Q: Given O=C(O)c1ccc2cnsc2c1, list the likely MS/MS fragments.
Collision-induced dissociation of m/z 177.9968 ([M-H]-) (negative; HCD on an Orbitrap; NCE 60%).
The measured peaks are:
mz,intensity,formula
50.0032,52,
56.9799,271,
57.9752,250,
74.0031,64,
80.9799,250,
82.9956,27,
90.0344,40,
98.0031,54,
100.0188,316,
104.9800,160,
105.9751,33,
106.9956,618,
131.9908,999,C7H2NS-
132.9986,54,C7H3NS-
134.0064,584,C7H4NS-
